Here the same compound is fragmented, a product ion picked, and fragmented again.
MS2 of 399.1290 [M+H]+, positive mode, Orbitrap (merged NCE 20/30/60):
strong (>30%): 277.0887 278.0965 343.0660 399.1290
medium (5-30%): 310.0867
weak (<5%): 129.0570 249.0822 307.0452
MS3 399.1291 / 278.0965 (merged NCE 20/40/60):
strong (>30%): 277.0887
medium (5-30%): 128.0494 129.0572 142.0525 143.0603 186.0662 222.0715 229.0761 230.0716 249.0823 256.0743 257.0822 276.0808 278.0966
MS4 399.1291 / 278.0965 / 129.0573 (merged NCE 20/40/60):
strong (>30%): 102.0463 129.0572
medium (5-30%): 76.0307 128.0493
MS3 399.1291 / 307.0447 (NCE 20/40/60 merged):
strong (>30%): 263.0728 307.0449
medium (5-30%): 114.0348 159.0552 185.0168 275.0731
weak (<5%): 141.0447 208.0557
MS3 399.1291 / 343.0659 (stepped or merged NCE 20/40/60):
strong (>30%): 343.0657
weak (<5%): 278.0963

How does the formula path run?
C20H20FN4O2S+, minus C4H12O2 gives C16H8FN4S+
C20H20FN4O2S+, minus C4H8 gives C16H12FN4O2S+
What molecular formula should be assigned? C20H19FN4O2S
Q: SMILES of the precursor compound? c12cc(F)ccc1[nH]nc2Nc1ccnc2ccc(S(=O)(=O)C(C)(C)C)cc12
